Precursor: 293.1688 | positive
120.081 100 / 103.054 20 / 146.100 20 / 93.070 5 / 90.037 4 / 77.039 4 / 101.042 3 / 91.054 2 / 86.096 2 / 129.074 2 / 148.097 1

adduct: [M+H]+
candidate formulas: C16H24N2OS (+2.0 ppm), C8H21ClN10 (-8.2 ppm), C13H28N2OS2 (-9.5 ppm); 19 CHNOPSFCl formulas within 10 ppm
formula: C16H24N2OS
fragments: 146.100 C7H16NS+; 120.081 C8H10N+; 103.054 C8H7+; 93.070 C7H9+; 90.037 C3H8NS+
groups: amide; primary amine; thioether; benzene ring
smiles: CC(C)C1CN(C(=O)C(N)Cc2ccccc2)CCS1
instrument: Bruker timsTOF Pro 2
collision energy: 40 eV
ccs: 173.3
